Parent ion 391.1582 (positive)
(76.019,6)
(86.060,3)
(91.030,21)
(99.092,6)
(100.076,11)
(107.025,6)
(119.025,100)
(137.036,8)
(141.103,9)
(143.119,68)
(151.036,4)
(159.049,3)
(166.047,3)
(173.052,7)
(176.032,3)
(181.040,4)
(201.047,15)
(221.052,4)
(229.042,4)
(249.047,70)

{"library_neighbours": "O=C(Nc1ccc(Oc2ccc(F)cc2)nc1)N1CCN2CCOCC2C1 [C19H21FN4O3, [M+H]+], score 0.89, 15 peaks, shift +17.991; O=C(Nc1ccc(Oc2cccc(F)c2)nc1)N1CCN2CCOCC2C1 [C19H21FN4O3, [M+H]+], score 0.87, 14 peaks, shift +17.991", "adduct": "[M+H]+", "formula": "C19H20F2N4O3", "fragments": "249.047 C12H7F2N2O2+; 143.119 C7H15N2O+; 91.030 C5H3N2+", "groups": "tertiary amine; urea; benzene ring; pyridine; piperazine; morpholine; aryl fluoride", "smiles": "Fc1cccc(Oc2ccc(NC(=O)N3CCN4CCOCC4C3)cn2)c1F", "name": "N-[6-(2,3-difluorophenoxy)pyridin-3-yl]-octahydropyrazino[2,1-c][1,4]oxazine-8-carboxamide", "instrument": "Bruker timsTOF Pro 2", "collision_energy": "60 eV", "ccs": "199.8"}
